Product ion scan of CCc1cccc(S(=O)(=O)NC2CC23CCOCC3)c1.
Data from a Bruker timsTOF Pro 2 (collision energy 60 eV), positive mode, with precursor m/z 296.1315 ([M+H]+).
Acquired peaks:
INTENSE (over 30%): 77.0390; 79.0547; 103.0550
MODERATE (5 to 30%): 95.0499; 105.0707; 82.0656; 81.0704; 109.0656
FAINT (up to 5%): 91.0538; 80.0496; 110.0731; 67.0553; 93.0571; 83.0498; 81.0346
CCS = 166.9
